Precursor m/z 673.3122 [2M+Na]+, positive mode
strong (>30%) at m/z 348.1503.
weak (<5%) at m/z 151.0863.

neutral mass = 325.1602
formula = C16H21F2N3O2
precursor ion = C32H42F4N6NaO4+
smiles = CNC(=O)C1CCCN1C(=O)NCC(C)c1ccc(F)c(F)c1
instrument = Bruker timsTOF Pro 2
collision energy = stepped 20/40/60 eV
ccs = 246.9
